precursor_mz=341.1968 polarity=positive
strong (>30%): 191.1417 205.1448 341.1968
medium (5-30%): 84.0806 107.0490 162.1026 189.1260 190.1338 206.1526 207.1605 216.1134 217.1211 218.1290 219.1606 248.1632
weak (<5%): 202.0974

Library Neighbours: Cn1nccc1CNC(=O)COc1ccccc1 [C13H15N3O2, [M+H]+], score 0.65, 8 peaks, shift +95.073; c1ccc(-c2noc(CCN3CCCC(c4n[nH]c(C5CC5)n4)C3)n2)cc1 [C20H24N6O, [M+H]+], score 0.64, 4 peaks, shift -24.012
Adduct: [M+H]+
Formula: C19H24N4O2
Precursor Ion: C19H25N4O2+
Fragments: 207.1605 C11H19N4+; 206.1526 C11H18N4+; 205.1448 C11H17N4+; 191.1417 C11H17N3+; 190.1338 C11H16N3+
Rdbe: 10
Smiles: Cc1cc(CNC(=O)COc2ccccc2)nc(N2CCCCC2)n1
Instrument: Orbitrap ID-X
Collision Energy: 45% (normalized)
